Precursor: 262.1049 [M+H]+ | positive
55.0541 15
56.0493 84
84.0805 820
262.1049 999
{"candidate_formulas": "C12H14F3NO2 (-0.2 ppm), C10H19N3OS2 (+2.6 ppm), C5H14F3N7S (-2.8 ppm), C7H12FN7O3 (-3.6 ppm), C9H15F4NO3 (-4.5 ppm); 9 CHNOPSFCl formulas within 5 ppm", "formula": "C12H14F3NO2", "fragments": "84.0805 C5H10N+, 56.0493 C3H6N+", "groups": "secondary amine, benzene ring, piperidine, trifluoromethyl", "smiles": "FC(F)(F)Oc1ccc(OC2CCNCC2)cc1", "name": "4-[4-(Trifluoromethoxy)phenoxy]piperidine", "instrument": "Orbitrap ID-X", "collision_energy": "20% (normalized)"}
